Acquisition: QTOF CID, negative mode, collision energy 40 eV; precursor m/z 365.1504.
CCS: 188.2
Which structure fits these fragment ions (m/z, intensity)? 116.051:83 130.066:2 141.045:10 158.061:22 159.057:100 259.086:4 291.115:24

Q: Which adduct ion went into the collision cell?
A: [M-H]-
Q: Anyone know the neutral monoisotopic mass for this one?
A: 366.1580
Q: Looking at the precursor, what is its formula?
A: C21H21N2O4-
Q: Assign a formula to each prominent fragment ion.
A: 291.115 C18H15N2O2-, 159.057 C9H7N2O-, 116.051 C8H6N-
Q: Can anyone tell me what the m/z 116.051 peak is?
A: C8H6N-
Q: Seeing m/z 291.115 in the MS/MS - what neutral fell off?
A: C3H6O2
Q: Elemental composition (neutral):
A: C21H22N2O4
Q: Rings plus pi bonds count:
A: 12
Q: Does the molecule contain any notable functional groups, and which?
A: ester, amide, methoxy, benzene ring, indole
Q: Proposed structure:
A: c1ccc2[nH]c(C(=O)NC(C)(CC(=O)OC)c3cccc(OC)c3)cc2c1
Q: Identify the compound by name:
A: methyl 3-[(1H-indol-2-yl)formamido]-3-(3-methoxyphenyl)butanoate
